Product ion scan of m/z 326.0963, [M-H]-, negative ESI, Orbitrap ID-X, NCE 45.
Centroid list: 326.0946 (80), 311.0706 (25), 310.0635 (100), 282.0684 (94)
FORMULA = C17H17N3O2S
SMILES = CC1(C)Cc2c(sc3nc(-c4ccccc4)n(N)c(=O)c23)CO1
